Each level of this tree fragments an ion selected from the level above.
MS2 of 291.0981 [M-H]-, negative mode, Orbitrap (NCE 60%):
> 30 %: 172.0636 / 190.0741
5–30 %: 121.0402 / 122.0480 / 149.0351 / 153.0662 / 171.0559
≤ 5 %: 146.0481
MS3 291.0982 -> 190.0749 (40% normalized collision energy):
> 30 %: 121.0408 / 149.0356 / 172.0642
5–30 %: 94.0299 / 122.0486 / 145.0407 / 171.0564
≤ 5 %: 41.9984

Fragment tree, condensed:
C14H15N2O5- -(C4H5O3)-> C10H10N2O2-
1. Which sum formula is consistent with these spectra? C14H16N2O5
2. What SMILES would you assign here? COc1ccc(NC(C)=O)c(NC(=O)C2CC2C(=O)O)c1
